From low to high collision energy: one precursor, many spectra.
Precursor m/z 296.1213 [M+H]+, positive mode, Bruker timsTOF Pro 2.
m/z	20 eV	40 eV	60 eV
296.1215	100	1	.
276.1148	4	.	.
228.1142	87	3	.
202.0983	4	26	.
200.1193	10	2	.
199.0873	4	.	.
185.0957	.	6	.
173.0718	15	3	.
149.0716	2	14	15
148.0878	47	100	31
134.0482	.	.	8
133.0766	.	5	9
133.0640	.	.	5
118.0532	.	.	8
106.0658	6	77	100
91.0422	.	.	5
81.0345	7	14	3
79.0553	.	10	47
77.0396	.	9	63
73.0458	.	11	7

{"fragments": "173.0718 C7H10FN2O2+; 77.0396 C3H6FO+; 73.0458 C4H6F+", "formula": "C14H15F2N3O2", "smiles": "CCc1ccnc(-c2noc(C3CC(OC(F)F)C3)n2)c1", "name": "4-ethyl-2-{5-[(1s,3s)-3-(difluoromethoxy)cyclobutyl]-1,2,4-oxadiazol-3-yl}pyridine"}
